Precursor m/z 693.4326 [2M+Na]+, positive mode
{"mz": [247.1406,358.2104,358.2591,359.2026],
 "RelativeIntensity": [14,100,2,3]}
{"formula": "C18H29N3O3", "precursor_ion": "C36H58N6NaO6+", "instrument": "Bruker timsTOF Pro 2", "collision_energy": "40 eV", "ccs": "251.1"}
